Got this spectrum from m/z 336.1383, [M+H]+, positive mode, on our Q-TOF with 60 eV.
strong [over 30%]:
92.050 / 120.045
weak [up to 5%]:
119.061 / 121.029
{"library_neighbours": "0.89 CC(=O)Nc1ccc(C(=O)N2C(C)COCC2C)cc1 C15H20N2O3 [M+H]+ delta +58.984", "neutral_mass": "335.1304", "candidate_formulas": "C16H21N3O3S (+2.0 ppm), C17H14FN7 (+4.6 ppm), C11H21F4N3O2S (+5.9 ppm), C18H22ClNO3 (+6.6 ppm); 59 CHNOPSFCl formulas within 10 ppm", "formula": "C16H21N3O3S", "rdbe": "8", "smiles": "C#CCCCC(=O)Nc1ccc(C(=O)N=S(C)(=O)N(C)C)cc1", "name": "N-[(dimethylamino)(methyl)oxo-lambda6-sulfanylidene]-4-(hex-5-ynamido)benzamide"}
